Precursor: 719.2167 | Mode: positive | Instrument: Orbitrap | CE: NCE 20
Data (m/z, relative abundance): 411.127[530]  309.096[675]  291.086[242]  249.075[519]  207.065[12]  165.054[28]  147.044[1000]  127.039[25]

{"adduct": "[M+H]+", "formula": "C34H38O17", "class": "Organic oxygen compounds > Organooxygen compounds", "name": "Aloenin B", "smiles": "COc1cc(-c2c(C)cc(OC3OC(CO)C(O)C(O)C3O)cc2OC2OC(CO)C(O)C(O)C2OC(=O)C=Cc2ccc(O)cc2)oc(=O)c1", "main_family": "Asphodelaceae"}
